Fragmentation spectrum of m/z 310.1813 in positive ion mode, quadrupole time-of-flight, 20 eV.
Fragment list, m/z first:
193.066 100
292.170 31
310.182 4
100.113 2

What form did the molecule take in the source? [M+H]+. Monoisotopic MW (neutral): 309.1729. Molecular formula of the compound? C20H23NO2. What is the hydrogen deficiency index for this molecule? 10. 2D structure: CCC(O)CCCNC(=O)c1ccc2c(c1)Cc1ccccc1-2. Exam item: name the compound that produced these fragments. N-(4-hydroxyhexyl)-9H-fluorene-2-carboxamide.
